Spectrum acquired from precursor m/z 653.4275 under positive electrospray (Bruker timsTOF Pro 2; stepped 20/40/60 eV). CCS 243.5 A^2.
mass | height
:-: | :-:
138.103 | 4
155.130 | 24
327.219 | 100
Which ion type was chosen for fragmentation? [2M+H]+
Monoisotopic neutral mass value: 326.2107
Write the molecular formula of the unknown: C19H26N4O
Structure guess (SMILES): CC(C)c1nnc(CNC(=O)CC2CCc3ccccc3C2)n1C
